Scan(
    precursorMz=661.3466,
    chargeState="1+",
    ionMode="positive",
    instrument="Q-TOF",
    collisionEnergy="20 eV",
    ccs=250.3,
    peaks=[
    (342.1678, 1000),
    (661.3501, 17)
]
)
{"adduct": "[2M+Na]+", "formula": "C18H25NO4", "fragments": "342.1678 C18H25NNaO4+"}
